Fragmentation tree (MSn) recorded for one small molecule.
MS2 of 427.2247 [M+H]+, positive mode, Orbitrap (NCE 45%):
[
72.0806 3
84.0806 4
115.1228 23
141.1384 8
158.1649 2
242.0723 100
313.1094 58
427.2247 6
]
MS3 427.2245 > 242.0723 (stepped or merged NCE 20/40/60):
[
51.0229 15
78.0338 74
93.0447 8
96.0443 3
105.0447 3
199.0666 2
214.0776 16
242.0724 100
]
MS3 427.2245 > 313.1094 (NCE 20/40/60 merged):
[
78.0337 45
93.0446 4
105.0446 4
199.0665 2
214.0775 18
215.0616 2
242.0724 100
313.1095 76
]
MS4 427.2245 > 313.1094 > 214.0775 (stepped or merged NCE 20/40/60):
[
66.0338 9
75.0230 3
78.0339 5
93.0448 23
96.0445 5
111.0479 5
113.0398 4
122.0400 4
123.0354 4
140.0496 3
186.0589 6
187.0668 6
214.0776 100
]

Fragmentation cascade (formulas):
C22H28FN6O2+ -(C9H19N3O)-> C13H9FN3O+
C22H28FN6O2+ -(C6H14N2)-> C16H14FN4O2+ -(C4H5NO2)-> C12H9FN3+
1. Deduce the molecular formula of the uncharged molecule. C22H27FN6O2
2. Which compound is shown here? N-[2-(4-ETHYLPIPERAZIN-1-YL)ETHYL]-2-[3-(4-FLUOROPHENYL)-2-OXO-1H,2H,3H-IMIDAZO[4,5-B]PYRIDIN-1-YL]ACETAMIDE
3. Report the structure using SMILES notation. CCN1CCN(CCNC(=O)Cn2c(=O)n(-c3ccc(F)cc3)c3ncccc32)CC1
